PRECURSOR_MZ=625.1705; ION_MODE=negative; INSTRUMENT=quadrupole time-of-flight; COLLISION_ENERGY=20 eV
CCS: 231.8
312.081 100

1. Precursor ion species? [2M-H]-
2. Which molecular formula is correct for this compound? C15H17ClFNO3
3. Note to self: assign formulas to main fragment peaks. 312.081 C15H16ClFNO3-
